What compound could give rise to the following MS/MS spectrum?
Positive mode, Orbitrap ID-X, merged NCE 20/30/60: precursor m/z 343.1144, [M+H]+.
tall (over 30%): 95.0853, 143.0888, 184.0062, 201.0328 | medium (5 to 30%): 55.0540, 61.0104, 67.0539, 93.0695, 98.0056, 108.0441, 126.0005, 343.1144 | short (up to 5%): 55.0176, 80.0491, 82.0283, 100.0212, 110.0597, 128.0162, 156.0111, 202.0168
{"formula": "C15H22N2O3S2", "smiles": "CSCC1CCC(NC(=O)c2ncccc2S(C)(=O)=O)CC1"}
